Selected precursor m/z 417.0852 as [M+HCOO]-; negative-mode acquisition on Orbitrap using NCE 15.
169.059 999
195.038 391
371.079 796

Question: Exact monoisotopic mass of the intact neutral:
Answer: 372.0868
Question: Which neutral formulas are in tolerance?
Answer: C15H15F3N4O2S (+0.6 ppm), C10H13FN10O3S (-1.8 ppm), C10H19F3O11 (-2.6 ppm); 75 CHNOPSFCl formulas within 5 ppm
Question: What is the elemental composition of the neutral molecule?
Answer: C15H15F3N4O2S
Question: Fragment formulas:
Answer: 371.079 C15H14F3N4O2S-
Question: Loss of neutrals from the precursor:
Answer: CH2O2 (formic acid from the adduct) to 371.079
Question: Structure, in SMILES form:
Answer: CC(NC(=O)Nc1csnc1-c1ccccc1)C(=O)NCC(F)(F)F
